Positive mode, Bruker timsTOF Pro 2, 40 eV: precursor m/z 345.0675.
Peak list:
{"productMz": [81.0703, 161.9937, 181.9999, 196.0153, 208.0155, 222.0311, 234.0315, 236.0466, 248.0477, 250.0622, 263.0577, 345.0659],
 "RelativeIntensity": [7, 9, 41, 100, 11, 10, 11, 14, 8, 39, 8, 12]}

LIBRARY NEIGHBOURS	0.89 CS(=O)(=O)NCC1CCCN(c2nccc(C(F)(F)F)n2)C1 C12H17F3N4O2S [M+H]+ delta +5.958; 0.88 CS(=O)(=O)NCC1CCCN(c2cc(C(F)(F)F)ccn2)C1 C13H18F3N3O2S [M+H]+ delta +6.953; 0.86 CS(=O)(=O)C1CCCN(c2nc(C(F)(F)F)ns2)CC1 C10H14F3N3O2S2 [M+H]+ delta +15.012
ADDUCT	[M+H]+
FORMULA	C10H15F3N4O2S2
FRAGMENTS	250.0622 C9H11F3N3S+, 236.0466 C8H9F3N3S+, 234.0315 C8H7F3N3S+, 196.0153 C5H5F3N3S+, 181.9999 C4H3F3N3S+
SMILES	CS(=O)(=O)NCC1CCCN(c2nc(C(F)(F)F)ns2)C1
